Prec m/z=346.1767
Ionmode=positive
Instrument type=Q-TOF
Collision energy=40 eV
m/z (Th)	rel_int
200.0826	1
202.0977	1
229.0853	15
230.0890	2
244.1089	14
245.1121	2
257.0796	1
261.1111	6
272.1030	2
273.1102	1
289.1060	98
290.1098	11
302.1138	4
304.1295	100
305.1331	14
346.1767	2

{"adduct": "[M+H]+", "formula": "C18H23N3O4", "smiles": "COC(=O)C1CCn2c(nnc2-c2ccc(OC(C)C)c(OC)c2)C1"}
